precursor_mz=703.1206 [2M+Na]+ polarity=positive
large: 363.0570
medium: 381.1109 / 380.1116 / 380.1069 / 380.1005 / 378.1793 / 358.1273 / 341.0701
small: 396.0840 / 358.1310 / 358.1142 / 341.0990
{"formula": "C13H16N4O3S2", "rdbe": "8", "instrument": "Bruker timsTOF Pro 2", "collision_energy": "20 eV", "ccs": "257.4"}
